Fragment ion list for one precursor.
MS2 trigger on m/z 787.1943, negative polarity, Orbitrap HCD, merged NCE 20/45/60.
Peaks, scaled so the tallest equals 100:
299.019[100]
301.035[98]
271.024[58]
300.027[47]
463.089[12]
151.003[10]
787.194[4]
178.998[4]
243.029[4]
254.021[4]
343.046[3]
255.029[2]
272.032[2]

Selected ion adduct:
[M-H]-
Which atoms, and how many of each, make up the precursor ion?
C33H39O22-
Calculated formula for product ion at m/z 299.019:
C15H7O7-
Write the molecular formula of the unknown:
C33H40O22
Equivalents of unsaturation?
14
Identify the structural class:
Flavonoids
Which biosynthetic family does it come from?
Shikimates and Phenylpropanoids / Flavonoids / Flavonols
Detected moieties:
phenol; alcohol; glycoside; benzene ring
Any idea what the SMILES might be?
O=c1c(OC2OC(CO)C(O)C(O)C2O)c(-c2ccc(O)c(O)c2)oc2cc(OC3OC(COC4OC(CO)C(O)C(O)C4O)C(O)C(O)C3O)cc(O)c12
Structure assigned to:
Quercetin 3-O-beta-D-glucose-7-O-beta-D-gentiobioside
Natural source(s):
Gleditsia triacanthos
